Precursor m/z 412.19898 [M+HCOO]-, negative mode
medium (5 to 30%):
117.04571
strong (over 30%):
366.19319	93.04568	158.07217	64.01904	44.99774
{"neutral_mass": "367.2008", "formula": "C20H25N5O2", "precursor_ion": "C21H26N5O4-", "fragments": "366.19319 C20H24N5O2-; 158.07217 C9H8N3-; 93.04568 C5H5N2-", "smiles": "O=C(C1CC1)N1CCC(NC(=O)c2cnn(-c3ccncc3)c2C)C(C)C1", "instrument": "Orbitrap ID-X, MSn scans merged into one pseudo-MS2", "collision_energy": "NCE 15/20/40/60 merged"}
